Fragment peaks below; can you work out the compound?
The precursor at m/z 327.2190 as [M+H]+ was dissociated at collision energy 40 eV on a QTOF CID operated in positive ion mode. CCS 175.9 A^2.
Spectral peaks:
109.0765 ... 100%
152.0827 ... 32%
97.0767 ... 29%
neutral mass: 326.2107
precursor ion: C19H27N4O+
fragments: 152.0827 C7H10N3O+, 109.0765 C6H9N2+, 97.0767 C5H9N2+
formula: C19H26N4O
smiles: Cc1c(CNC(=O)NC2CCC(Cc3ccccc3)C2)cnn1C
